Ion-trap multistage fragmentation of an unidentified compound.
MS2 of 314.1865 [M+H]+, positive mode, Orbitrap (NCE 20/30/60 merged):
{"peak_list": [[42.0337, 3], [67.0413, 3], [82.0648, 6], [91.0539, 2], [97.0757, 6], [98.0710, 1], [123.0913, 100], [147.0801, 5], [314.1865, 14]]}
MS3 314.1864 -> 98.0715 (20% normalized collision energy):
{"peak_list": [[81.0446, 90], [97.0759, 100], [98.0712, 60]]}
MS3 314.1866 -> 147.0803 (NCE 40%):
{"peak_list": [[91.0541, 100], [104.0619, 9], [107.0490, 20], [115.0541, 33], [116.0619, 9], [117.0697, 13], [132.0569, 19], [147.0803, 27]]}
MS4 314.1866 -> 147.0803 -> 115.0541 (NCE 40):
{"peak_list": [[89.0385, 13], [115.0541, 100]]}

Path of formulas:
C18H24N3O2+ -(C8H13N3O)-> C10H11O+ -(CH4O)-> C9H7+
Molecular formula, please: C18H23N3O2
What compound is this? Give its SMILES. COc1ccc2c(c1)C(C(=O)NC(C)c1cn(C)nc1C)CC2
